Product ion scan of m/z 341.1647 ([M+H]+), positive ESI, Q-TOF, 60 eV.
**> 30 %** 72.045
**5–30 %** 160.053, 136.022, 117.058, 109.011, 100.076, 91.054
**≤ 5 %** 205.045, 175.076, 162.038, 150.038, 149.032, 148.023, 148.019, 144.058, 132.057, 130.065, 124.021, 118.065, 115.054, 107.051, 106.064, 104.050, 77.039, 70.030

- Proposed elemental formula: C15H24N4O3S
- Name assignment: N,N-diethyl-4-(2-sulfamoylphenyl)piperazine-1-carboxamide
- Suggested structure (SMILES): CCN(CC)C(=O)N1CCN(c2ccccc2S(N)(=O)=O)CC1
